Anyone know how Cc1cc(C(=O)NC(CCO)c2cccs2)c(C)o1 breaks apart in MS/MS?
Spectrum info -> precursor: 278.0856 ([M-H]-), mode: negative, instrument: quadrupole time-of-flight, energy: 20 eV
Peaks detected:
mz,intensity,formula
82.9960,3,C4H3S-
95.0502,3,C6H7O-
122.0607,4,C7H8NO-
137.0474,4,C7H7NO2-
138.0557,10,C7H8NO2-
139.0396,4,
149.0481,4,C8H7NO2-
164.0712,38,C9H10NO2-
199.0631,4,
214.0870,23,
248.0748,50,C13H14NO2S-
278.0857,100,C14H16NO3S-
